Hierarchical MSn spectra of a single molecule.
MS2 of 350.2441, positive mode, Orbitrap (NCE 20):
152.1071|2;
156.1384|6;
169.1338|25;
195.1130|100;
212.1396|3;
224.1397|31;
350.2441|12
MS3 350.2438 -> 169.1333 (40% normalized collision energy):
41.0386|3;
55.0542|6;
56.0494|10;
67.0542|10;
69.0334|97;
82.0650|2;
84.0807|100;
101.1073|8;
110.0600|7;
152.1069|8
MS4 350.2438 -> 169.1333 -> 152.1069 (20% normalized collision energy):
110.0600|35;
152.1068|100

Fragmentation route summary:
C19H32N3O3+ -(C10H15NO2)-> C9H17N2O+ -(H3N)-> C9H14NO+
ADDUCT: [M+H]+
FORMULA: C19H31N3O3
SMILES: CC(C)(CNC(=O)NC1CCN(C(=O)C2CC2)CC1)C1=CCOCC1
